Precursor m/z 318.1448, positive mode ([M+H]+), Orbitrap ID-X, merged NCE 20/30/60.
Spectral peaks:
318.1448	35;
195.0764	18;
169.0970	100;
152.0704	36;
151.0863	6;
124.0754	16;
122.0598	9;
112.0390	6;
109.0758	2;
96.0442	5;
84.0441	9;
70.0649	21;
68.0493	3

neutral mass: 317.1376
precursor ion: C16H20N3O4+
fragments: 195.0764 C9H11N2O3+, 169.0970 C8H13N2O2+, 152.0704 C8H10NO2+, 151.0863 C8H11N2O+, 124.0754 C7H10NO+, 122.0598 C7H8NO+, 84.0441 C4H6NO+, 70.0649 C4H8N+
diagnostic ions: 70.0649 = pyrrolinium (proline/pyrrolidine immonium)
formula: C16H19N3O4
rdbe: 9
groups: imide, methoxy, urea, benzene ring
smiles: C1CC(=O)N(CC2CN(C(=O)Nc3ccc(OC)cc3)C2)C1=O
